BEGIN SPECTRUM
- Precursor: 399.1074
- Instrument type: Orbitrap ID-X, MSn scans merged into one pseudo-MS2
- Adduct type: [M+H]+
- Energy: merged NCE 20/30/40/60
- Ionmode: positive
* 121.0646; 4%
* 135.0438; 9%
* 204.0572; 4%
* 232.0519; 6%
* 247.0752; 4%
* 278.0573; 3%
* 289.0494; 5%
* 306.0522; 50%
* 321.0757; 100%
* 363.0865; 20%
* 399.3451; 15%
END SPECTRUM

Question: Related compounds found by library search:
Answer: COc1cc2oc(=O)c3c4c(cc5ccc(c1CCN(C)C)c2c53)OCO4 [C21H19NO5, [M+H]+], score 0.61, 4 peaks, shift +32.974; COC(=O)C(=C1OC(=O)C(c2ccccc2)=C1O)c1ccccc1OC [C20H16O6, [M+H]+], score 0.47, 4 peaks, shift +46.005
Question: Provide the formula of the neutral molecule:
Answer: C21H18O8
Question: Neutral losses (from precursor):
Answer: H4O2 (two waters) to 363.0865
Question: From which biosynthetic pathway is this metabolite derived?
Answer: Polyketides > Polycyclic aromatic polyketides > Anthracyclines
Question: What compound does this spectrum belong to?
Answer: Daunomycinone
Question: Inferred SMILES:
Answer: COc1cccc2c1C(=O)c1c(O)c3c(c(O)c1C2=O)CC(O)(C(C)=O)CC3O
Question: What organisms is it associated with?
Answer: Streptomyces coeruleorubidus, Streptomyces peucetius
